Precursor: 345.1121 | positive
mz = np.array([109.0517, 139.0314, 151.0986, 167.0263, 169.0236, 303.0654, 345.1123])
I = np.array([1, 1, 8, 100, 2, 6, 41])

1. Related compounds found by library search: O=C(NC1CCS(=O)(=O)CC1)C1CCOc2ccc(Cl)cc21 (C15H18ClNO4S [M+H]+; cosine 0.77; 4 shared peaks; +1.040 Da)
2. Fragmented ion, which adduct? [M+H]+
3. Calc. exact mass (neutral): 344.1040
4. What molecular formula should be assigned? C17H17ClN4O2
5. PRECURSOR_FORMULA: C17H18ClN4O2+
6. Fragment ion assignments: 303.0654 C14H12ClN4O2+; 167.0263 C9H8ClO+; 151.0986 C7H11N4+
7. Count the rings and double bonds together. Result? 11
8. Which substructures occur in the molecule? amide, nitrile, benzene ring, pyrazole, aryl chloride
9. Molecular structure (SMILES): CC(C)n1cc(C#N)c(NC(=O)C2CCOc3ccc(Cl)cc32)n1
10. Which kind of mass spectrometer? Bruker timsTOF Pro 2
11. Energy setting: 20 eV
12. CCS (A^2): 182.8
